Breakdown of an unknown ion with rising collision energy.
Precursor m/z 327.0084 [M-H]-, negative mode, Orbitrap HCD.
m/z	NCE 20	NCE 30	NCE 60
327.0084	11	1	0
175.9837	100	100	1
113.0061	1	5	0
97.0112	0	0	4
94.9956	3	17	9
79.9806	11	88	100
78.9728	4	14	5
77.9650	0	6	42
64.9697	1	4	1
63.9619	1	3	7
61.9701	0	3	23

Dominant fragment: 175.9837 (C5H6NO2S2-) at low energy, 79.9806 (H2NO2S-) at high energy.
Which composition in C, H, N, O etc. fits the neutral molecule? C10H11F3N2O3S2
Structure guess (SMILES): NS(=O)(=O)c1ccc(CC(=O)NC2(C(F)(F)F)CC2)s1
